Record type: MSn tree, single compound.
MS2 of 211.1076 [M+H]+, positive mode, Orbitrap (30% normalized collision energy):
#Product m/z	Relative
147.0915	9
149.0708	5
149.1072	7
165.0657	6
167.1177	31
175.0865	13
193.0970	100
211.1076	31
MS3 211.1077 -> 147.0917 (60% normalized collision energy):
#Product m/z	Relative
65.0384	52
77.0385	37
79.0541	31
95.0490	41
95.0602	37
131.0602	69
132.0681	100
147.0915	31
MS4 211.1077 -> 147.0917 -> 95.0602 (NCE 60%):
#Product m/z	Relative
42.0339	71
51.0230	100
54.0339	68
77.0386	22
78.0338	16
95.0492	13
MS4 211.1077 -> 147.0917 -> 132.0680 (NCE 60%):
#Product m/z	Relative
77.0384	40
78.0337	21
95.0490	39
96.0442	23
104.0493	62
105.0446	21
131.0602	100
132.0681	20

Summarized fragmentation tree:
C10H15N2O3+ -(CH4O3)-> C9H11N2+ -(C4H4)-> C5H7N2+
C10H15N2O3+ -(CH4O3)-> C9H11N2+ -(CH3)-> C8H8N2+
formula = C10H14N2O3
smiles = Cn1ccnc1C1OCCCC1C(=O)O
